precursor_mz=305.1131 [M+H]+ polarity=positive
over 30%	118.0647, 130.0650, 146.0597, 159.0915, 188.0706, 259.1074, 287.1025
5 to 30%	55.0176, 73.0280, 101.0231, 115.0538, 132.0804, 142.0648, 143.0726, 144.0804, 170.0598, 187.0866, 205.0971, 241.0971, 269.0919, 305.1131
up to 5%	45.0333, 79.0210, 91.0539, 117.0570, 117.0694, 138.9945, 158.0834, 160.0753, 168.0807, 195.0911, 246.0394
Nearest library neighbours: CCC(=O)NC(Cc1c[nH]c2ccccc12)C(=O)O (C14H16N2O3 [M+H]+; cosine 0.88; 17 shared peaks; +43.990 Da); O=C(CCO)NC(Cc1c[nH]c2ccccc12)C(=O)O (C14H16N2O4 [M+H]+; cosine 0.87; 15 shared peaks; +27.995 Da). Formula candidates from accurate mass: C15H16N2O5 (-0.3 ppm), C11H12F4N6 (-0.4 ppm), C12H17FN2O6 (-4.1 ppm); 22 CHNOPSFCl formulas within 5 ppm. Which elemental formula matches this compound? C15H16N2O5. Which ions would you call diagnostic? 159.0915 = tryptophan immonium, 130.0650 = indolylmethyl (quinolinium). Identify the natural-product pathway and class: Amino acids and Peptides > Small peptides > Dipeptides. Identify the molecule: N-(3-carboxypropanoyl)tryptophan. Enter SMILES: O=C(O)CCC(=O)NC(Cc1c[nH]c2ccccc12)C(=O)O. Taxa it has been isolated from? Glycine max. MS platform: Orbitrap ID-X. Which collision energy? merged NCE 15/20/60.
